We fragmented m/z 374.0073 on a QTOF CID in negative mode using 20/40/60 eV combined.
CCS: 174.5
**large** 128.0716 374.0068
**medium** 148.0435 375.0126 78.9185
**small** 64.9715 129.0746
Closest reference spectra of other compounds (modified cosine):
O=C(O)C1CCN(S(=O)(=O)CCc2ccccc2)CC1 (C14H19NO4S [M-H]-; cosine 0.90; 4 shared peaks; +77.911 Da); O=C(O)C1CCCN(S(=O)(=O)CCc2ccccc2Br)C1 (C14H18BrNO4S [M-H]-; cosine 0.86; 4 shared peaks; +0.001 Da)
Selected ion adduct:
[M-H]-
What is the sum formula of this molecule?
C14H18BrNO4S
Interpreted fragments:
148.0435 C5H10NO2S-, 128.0716 C6H10NO2-, 78.9185 Br-, 64.9715 HO2S-
Which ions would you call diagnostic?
78.9185 = bromide
Q: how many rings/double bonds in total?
6
SMILES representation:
O=C(O)C1CCN(S(=O)(=O)CCc2ccccc2Br)CC1
